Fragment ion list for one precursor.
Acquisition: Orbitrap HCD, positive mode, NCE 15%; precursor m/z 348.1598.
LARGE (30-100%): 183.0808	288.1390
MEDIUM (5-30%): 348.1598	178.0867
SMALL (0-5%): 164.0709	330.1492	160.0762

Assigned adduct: [M+H]+. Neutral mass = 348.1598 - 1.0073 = 347.1525 Da.
Only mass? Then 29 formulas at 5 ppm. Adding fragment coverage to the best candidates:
C9H20F3N7O4 -1.0 ppm, 96%
C22H21NO3 +1.1 ppm, 100%
C12H19F2N7O3 +2.2 ppm, 100%
C17H22ClN5O +3.6 ppm, 98%
C16H22N5O2P +4.1 ppm, 100%
Tied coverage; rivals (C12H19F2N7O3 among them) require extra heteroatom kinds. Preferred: C22H21NO3, +1.1 ppm, RDBE 13.
Major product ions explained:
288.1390 C20H18NO+, loss of acetic acid (C2H4O2)
183.0808 C13H11O+, loss of C9H11NO2
178.0867 C10H12NO2+, loss of C12H10O
164.0709 C9H10NO2+, loss of C13H12O
Candidate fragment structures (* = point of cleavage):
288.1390 *Cc1ccc(NCc2cccc(Oc3ccccc3)c2)cc1
183.0808 *Cc1cccc(Oc2ccccc2)c1
178.0867 *CNc1ccc(CCC(=O)O)cc1
164.0709 *Nc1ccc(CCC(=O)O)cc1
Answer: C22H21NO3, O=C(O)CCc1ccc(NCc2cccc(Oc3ccccc3)c2)cc1
Q: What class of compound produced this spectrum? Benzene and substituted derivatives / Phenylmethylamines
